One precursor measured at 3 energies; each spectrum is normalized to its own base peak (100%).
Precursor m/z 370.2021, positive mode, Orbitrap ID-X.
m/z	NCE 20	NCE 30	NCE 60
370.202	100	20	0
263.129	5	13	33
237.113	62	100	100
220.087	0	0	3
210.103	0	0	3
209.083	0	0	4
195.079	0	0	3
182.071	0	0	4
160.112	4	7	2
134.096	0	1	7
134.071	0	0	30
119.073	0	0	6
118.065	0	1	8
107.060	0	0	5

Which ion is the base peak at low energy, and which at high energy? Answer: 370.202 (C23H24N5+) and 237.113 (C14H13N4+), respectively.
{"adduct": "[M+H]+", "formula": "C23H23N5", "name": "1-(2-METHYLPHENYL)-4-{2-PHENYLPYRAZOLO[1,5-A]PYRAZIN-4-YL}PIPERAZINE", "smiles": "Cc1ccccc1N1CCN(c2nccn3nc(-c4ccccc4)cc23)CC1"}
